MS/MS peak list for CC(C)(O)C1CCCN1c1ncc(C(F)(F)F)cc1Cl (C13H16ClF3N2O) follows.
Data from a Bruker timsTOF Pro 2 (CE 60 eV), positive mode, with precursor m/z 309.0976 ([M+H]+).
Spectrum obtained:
mz;rel. int.;annotation
67.055;14.8;C5H7+
96.082;27.8;C6H10N+
126.016;15.6;
146.022;43.7;C6H3F3N+
159.977;20.1;
173.033;20.6;C7H4F3N2+
179.983;100.0;C6H2ClF3N+
181.988;52.3;
209.010;97.1;C7H5ClF3N2+
235.019;12.0;
261.040;22.2;C11H9ClF3N2+
CCS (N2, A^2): 161.5
